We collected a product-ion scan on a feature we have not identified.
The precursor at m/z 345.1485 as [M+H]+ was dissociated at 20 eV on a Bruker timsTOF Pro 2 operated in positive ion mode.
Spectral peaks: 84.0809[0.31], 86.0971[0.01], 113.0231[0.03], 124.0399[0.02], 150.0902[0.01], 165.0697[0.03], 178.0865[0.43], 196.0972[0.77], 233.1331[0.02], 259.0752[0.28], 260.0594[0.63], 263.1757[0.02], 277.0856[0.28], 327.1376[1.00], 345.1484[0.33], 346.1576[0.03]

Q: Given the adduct [M+H]+, what is the neutral mass? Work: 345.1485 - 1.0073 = 344.1412 Da.
There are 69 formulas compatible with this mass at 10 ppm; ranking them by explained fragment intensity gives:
C18H21ClN4O +2.4 ppm, 99%
C17H21N4O2P +2.9 ppm, 99%
C15H24N2O5S +1.8 ppm, 98%
While C15H24N2O5S and C18H21ClN4O explain an equal share of the peaks, the assignment goes to C15H24N2O5S (+1.8 ppm, RDBE 5).
Candidate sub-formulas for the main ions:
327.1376 C15H23N2O4S+, loss of water (H2O)
260.0594 C10H14NO5S+, loss of C5H11N
196.0972 C10H14NO3+, loss of C5H11NO2S
178.0865 C10H12NO2+, loss of C5H13NO3S
84.0809 C5H10N+, loss of C10H15NO5S; tetrahydropyridinium (piperidine type)
Annotation: O=C(O)C1CC1C(=O)N1CCCC(S(=O)(=O)NC2CCCC2)C1, C15H24N2O5S
